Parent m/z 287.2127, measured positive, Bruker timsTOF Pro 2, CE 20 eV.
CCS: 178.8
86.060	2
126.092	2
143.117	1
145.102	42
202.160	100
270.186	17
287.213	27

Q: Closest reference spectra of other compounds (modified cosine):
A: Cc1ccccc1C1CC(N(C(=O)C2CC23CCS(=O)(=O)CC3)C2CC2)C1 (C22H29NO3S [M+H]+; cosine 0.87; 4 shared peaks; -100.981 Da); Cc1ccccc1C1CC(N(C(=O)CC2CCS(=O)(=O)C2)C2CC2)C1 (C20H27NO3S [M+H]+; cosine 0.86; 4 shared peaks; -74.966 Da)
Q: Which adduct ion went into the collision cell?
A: [M+H]+
Q: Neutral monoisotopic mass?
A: 286.2045
Q: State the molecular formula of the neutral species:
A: C18H26N2O
Q: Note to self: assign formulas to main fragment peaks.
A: 270.186 C18H24NO+, 202.160 C14H20N+, 145.102 C11H13+
Q: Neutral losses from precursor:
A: H3N (ammonia) to 270.186
Q: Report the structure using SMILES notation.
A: Cc1ccccc1C1CC(N(C(=O)C(C)CN)C2CC2)C1
